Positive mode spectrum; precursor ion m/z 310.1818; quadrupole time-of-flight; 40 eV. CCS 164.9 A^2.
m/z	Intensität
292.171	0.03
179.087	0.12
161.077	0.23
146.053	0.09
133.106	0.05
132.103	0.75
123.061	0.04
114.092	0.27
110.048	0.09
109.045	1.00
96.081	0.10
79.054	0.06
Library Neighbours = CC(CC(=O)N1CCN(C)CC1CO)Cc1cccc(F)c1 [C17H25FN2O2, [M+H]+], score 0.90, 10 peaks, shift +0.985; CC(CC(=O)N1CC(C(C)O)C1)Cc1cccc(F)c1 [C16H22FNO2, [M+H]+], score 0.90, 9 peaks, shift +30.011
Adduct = [M+H]+
Candidate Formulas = C10H24FN7OS (-0.6 ppm), C17H24FNO3 (+1.6 ppm), C14H29Cl2N3 (+2.2 ppm), C9H23N7O5 (-5.0 ppm), C12H27N3O4S (+7.4 ppm); 19 CHNOPSFCl formulas within 10 ppm
Formula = C17H24FNO3
Fragments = 179.087 C11H12FO+, 161.077 C11H10F+, 146.053 C10H7F+, 132.103 C6H14NO2+, 114.092 C6H12NO+, 109.045 C7H6F+, 96.081 C6H10N+, 79.054 C6H7+
Diagnostic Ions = 109.045 = fluorobenzyl
Smiles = CC(CC(=O)N1C(CO)CCC1CO)Cc1cccc(F)c1
